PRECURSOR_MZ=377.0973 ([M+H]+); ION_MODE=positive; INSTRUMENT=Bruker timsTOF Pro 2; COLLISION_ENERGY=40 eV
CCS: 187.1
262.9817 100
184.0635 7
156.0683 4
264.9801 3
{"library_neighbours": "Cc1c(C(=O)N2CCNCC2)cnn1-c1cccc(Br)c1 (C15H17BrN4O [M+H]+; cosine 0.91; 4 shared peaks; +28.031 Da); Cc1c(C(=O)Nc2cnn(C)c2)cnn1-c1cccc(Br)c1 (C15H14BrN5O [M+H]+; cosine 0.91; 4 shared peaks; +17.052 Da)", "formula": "C17H21BrN4O", "precursor_ion": "C17H22BrN4O+", "fragments": "262.9817 C11H8BrN2O+; 184.0635 C11H8N2O+; 156.0683 C10H8N2+", "smiles": "Cc1c(C(=O)N2CCC(N)CC2C)cnn1-c1cccc(Br)c1"}
